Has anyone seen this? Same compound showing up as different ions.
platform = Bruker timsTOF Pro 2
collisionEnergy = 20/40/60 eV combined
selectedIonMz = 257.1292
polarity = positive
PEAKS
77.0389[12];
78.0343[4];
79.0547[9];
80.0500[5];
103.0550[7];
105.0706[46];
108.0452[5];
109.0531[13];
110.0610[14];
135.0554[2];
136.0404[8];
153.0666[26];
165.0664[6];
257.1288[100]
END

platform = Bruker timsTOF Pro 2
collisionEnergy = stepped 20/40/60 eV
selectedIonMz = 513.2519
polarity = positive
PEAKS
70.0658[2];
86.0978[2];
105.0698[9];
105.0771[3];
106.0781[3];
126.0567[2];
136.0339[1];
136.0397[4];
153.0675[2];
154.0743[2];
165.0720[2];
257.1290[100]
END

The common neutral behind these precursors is 256.1219 from 257.1292 as [M+H]+, 256.1223 from 513.2519 as [2M+H]+.
1. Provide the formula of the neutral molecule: C15H16N2O2
2. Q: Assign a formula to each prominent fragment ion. from the [2M+H]+ precursor, 257.1290 C15H17N2O2+; 136.0397 C7H6NO2+; 105.0698 C8H9+
3. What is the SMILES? Cc1ccccc1CNC(=O)c1ccn(C)c(=O)c1
